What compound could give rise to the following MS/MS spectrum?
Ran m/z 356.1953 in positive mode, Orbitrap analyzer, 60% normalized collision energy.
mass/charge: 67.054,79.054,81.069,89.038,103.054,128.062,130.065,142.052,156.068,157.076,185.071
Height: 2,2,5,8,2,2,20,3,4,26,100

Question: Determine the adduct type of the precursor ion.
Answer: [M+H]+
Question: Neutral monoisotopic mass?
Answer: 355.1896
Question: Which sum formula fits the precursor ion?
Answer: C20H26N3O3+
Question: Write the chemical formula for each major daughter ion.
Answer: 185.071 C11H9N2O+, 157.076 C10H9N2+, 156.068 C10H8N2+, 130.065 C9H8N+, 89.038 C7H5+, 81.069 C6H9+
Question: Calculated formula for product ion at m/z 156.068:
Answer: C10H8N2+
Question: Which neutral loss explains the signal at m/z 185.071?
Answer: C9H17NO2
Question: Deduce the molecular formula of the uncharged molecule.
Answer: C20H25N3O3
Question: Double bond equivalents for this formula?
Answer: 10
Question: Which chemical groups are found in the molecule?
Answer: amide; benzene ring; pyrazole
Question: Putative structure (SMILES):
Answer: Cc1cc(C(=O)N2CCOC3(CCOCC3)CC2)ccc1-n1cccn1
